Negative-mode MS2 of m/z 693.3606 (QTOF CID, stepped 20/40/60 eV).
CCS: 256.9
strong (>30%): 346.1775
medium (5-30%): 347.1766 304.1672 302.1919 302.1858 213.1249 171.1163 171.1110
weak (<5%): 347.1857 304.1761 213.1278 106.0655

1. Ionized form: [2M-H]-
2. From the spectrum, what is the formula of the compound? C18H25N3O4
3. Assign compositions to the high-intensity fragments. 346.1775 C18H24N3O4-, 304.1672 C16H22N3O3-, 302.1858 C17H24N3O2-
4. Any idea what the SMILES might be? C1CN(C(=O)Cc2ccc(C)nc2)CCCC1N(CC(=O)O)C(C)=O
